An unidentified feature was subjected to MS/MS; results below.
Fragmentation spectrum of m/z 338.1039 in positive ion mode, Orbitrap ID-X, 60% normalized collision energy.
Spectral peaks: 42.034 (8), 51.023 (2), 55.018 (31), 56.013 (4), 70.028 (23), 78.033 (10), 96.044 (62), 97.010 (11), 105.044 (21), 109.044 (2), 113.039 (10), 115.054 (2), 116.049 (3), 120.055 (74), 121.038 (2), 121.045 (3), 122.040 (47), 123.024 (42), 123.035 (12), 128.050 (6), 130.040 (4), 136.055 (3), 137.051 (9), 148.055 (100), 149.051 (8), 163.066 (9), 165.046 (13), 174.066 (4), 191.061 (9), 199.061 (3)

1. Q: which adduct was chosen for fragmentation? [M+H]+
2. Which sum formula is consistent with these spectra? C17H12FN5O2
3. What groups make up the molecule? benzene ring, pyridine, aryl fluoride
4. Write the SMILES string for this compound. Fc1ccccc1-c1nnc(CCc2nc(-c3ccccn3)no2)o1
